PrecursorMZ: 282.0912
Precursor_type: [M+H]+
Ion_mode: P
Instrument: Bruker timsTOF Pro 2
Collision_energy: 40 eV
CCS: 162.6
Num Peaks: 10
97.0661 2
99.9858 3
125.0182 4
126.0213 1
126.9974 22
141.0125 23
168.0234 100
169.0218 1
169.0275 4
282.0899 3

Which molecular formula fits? C12H15N3O3S
How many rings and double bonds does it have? 7
Canonical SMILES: Cc1nsc2ncn(CC(O)C3(O)CCC3)c(=O)c12
Name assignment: 5-[2-hydroxy-2-(1-hydroxycyclobutyl)ethyl]-3-methyl-4H,5H-[1,2]thiazolo[5,4-d]pyrimidin-4-one
